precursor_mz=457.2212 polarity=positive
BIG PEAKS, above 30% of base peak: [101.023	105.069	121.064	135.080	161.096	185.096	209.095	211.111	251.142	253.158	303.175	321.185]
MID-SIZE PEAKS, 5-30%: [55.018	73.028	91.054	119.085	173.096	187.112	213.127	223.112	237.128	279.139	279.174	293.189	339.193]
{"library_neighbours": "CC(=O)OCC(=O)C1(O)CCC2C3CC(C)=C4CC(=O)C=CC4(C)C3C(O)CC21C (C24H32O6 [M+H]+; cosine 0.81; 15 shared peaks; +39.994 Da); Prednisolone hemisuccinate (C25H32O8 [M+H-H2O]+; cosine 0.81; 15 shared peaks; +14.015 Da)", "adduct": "[M+H-H2O]+", "formula": "C26H34O8", "fragments": "253.158 C18H21O+; 161.096 C11H13O+; 135.080 C9H11O+", "class": "Lipids and lipid-like molecules > Steroids and steroid derivatives > Pregnane steroids", "smiles": "CC1CC2C(C(O)CC3(C)C2CCC3(O)C(=O)COC(=O)CCC(=O)O)C2(C)C=CC(=O)C=C12", "name": "Methylprednisolone hemisuccinate", "instrument": "Orbitrap ID-X", "collision_energy": "stepped or merged NCE 20/30/60"}
